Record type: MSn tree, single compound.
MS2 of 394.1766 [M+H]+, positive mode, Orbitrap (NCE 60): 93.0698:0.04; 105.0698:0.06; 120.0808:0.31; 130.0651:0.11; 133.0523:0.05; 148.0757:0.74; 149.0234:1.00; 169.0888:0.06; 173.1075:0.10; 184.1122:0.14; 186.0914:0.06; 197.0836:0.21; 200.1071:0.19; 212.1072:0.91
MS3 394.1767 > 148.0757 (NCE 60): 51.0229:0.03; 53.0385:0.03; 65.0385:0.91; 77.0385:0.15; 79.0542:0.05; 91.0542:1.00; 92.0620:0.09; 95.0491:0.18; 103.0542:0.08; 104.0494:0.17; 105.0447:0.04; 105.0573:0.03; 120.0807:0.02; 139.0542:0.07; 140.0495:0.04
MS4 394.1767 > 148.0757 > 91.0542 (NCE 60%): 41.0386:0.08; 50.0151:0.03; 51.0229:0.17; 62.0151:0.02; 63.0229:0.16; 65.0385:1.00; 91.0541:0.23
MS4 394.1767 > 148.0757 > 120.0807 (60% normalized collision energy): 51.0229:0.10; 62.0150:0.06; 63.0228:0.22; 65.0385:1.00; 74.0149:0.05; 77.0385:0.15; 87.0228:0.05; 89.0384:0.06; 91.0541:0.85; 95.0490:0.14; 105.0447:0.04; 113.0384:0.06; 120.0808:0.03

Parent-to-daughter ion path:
C22H24N3O4+ -(C13H14N2O3)-> C9H10NO+ -(C2H3NO)-> C7H7+
C22H24N3O4+ -(C13H14N2O3)-> C9H10NO+ -(CO)-> C8H10N+
Formula	C22H23N3O4
Class	Piperidines / N-acylpiperidines
Smiles	Cc1ccc2c(c1)C(=O)NC1(CCN(C(=O)c3ccc4c(c3)OCO4)CC1)N2C
